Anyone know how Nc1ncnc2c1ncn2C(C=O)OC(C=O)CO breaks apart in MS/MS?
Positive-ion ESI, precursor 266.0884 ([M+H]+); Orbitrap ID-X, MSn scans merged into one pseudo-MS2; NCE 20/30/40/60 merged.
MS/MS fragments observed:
55.0291	2
65.0134	5
67.0291	7
92.0243	12
94.0400	5
119.0352	21
136.0618	100
137.0458	6
266.0891	5
